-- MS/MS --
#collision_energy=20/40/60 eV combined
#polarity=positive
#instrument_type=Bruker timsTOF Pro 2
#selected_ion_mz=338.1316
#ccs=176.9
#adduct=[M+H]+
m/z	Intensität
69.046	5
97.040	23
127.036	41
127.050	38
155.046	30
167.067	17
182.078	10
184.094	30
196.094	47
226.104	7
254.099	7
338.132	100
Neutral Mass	337.1238
Formula	C16H17F2N3O3
Smiles	Cc1noc(COCC(=O)N2CCC(c3c(F)cccc3F)C2)n1
